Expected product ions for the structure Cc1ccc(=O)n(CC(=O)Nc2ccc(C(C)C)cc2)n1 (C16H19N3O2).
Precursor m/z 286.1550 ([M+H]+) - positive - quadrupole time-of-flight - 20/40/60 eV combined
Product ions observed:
151.0506, 358 C7H7N2O2+
123.0558, 999 C6H7N2O+
105.0442, 101 C6H5N2+
95.0607, 95 C5H7N2+
80.0499, 70
78.0345, 104
